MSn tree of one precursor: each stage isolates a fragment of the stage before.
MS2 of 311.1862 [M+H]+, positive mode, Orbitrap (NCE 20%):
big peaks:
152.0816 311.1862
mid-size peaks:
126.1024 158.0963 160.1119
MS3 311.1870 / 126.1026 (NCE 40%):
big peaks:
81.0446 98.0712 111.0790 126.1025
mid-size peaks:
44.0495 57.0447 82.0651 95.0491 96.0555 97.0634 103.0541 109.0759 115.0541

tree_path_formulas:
C18H23N4O+, minus C12H11NO gives C6H12N3+
- Deduce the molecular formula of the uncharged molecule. C18H22N4O
- Can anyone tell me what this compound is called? N-(3-ethyl-1-methyl-1H-pyrazol-5-yl)-2-(1-methyl-1H-indol-3-yl)propanamide
- In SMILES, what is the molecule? c1cccc2c1c(C(C)C(=O)Nc1cc(CC)nn1C)cn2C
